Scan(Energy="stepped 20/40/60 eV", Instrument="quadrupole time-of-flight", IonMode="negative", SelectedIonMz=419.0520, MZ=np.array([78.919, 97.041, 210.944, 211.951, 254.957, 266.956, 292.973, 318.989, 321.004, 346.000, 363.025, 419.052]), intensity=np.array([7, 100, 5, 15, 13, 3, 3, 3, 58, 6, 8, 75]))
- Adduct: [M-H]-
- Proposed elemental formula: C18H18BrFN4O2
- Predicted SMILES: CCc1nc(C2CCCCN2C(=O)c2cc3c(F)cc(Br)cc3[nH]2)no1
